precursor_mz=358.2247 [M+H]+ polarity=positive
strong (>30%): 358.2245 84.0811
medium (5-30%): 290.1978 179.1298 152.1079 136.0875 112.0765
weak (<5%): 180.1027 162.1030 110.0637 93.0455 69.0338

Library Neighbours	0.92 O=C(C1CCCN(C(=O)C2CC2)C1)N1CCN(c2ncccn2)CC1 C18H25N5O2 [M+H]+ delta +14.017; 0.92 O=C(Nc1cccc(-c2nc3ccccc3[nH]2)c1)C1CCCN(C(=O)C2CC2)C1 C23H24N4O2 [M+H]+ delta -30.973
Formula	C19H27N5O2
Fragments	290.1978 C15H24N5O+; 180.1027 C10H14NO2+; 179.1298 C9H15N4+; 152.1079 C9H14NO+; 136.0875 C7H10N3+; 112.0765 C6H10NO+; 84.0811 C5H10N+; 69.0338 C4H5O+
Smiles	Cc1nccc(N2CCN(C(=O)C3CCCN(C(=O)C4CC4)C3)CC2)n1
Instrument	Bruker timsTOF Pro 2
Collision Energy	stepped 20/40/60 eV
Ccs	180.3
